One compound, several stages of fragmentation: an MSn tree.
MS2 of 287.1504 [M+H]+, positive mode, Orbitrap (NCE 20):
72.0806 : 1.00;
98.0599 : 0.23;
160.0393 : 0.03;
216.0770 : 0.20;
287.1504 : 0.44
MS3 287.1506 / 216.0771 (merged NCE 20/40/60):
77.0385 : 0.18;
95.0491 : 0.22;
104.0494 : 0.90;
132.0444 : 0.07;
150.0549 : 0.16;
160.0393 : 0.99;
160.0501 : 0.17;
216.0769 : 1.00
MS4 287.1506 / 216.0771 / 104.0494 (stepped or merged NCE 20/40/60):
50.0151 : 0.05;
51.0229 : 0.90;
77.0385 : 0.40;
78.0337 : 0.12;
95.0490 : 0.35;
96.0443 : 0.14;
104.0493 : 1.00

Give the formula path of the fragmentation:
C15H19N4O2+, minus C4H9N gives C11H10N3O2+, minus C4H4N2O2 gives C7H6N+
FORMULA	C15H18N4O2
SMILES	Cc1noc(-c2ccc(C)c(NC(=O)N3CCCC3)c2)n1
